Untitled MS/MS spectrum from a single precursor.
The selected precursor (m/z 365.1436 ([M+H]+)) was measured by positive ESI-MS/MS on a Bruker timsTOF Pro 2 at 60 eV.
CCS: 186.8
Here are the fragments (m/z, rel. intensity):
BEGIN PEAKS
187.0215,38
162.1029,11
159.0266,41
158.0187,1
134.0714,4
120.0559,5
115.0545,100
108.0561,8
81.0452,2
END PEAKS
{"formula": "C20H20N4OS", "name": "4-phenyl-N-{[1-(pyridazin-3-yl)pyrrolidin-2-yl]methyl}thiophene-3-carboxamide", "smiles": "c1ccnnc1N1CCCC1CNC(=O)c1cscc1-c1ccccc1"}
